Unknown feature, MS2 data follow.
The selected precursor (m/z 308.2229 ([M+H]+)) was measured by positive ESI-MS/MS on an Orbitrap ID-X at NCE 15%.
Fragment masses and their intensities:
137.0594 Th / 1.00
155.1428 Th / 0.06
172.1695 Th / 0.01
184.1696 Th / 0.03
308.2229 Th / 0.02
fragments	155.1428 C10H19O+; 137.0594 C8H9O2+
formula	C18H29NO3
rdbe	5
smiles	CCCCCCCCCC(=O)NCc1ccc(O)c(OC)c1
name	n-vanillyldecanamide
reported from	Capsicum annuum
